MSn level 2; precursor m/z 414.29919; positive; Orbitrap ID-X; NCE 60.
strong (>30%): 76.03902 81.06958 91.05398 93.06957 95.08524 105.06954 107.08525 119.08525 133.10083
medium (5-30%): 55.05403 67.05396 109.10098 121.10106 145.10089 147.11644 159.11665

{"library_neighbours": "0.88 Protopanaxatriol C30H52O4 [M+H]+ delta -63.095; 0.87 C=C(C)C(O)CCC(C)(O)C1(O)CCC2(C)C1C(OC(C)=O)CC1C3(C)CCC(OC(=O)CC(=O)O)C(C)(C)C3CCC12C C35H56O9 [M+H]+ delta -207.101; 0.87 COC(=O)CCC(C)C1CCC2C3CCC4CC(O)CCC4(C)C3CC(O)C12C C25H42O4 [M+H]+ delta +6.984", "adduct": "[M+H-2H2O]+", "candidate_formulas": "C20H44N5O4P (-0.1 ppm), C21H44ClN5O3 (-0.5 ppm), C26H43NO5 (-2.4 ppm), C27H47NS2 (-4.3 ppm), C23H44FNO6 (-4.9 ppm); 15 CHNOPSFCl formulas within 5 ppm", "formula": "C26H43NO5", "fragments": "119.08525 C9H11+, 107.08525 C8H11+, 81.06958 C6H9+", "class": "Steroids and steroid derivatives / Bile acids, alcohols and derivatives", "np_class": "Terpenoids / Steroids", "smiles": "CC(CCC(=O)NCC(=O)O)C1CCC2C3C(O)CC4CC(O)CCC4(C)C3CCC12C", "main_family": "Hominidae"}
